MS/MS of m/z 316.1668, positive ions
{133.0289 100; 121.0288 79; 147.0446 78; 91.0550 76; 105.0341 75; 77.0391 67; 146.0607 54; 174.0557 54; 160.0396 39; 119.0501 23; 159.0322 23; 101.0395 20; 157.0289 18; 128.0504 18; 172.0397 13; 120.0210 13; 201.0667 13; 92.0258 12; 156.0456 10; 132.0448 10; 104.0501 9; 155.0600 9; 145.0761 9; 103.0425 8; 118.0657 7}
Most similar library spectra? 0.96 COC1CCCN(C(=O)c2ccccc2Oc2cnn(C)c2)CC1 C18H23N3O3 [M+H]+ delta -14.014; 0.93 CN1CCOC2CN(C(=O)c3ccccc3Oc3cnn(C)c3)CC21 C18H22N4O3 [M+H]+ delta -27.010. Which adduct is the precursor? [M+H]+. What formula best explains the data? C17H21N3O3. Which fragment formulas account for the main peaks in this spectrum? 147.0446 C9H7O2+, 133.0289 C8H5O2+, 121.0288 C7H5O2+. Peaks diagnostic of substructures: 105.0341 = benzoyl; 77.0391 = phenyl. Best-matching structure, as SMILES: CC1COCCN(C(=O)c2ccccc2Oc2cnn(C)c2)C1. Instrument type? Bruker timsTOF Pro 2. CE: 60 eV. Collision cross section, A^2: 175.0.
